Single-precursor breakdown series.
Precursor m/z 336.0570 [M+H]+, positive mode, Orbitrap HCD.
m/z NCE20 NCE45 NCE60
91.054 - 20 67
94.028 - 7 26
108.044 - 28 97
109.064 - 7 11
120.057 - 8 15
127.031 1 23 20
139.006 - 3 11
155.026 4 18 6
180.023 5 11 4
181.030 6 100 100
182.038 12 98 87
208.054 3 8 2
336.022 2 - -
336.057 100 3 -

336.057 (C15H15ClN3O2S+) is most intense at low collision energy but is overtaken by 181.030 (C7H7N3OS+) at high collision energy.
Major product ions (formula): 182.038 C7H8N3OS+; 181.030 C7H7N3OS+; 180.023 C7H6N3OS+; 155.026 C8H8ClO+; 127.031 C7H8Cl+; 109.064 C7H9O+; 91.054 C7H7+. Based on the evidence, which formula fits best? C15H14ClN3O2S. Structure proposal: Cn1c(SCCOc2ccc(Cl)cc2)nnc1-c1ccco1.
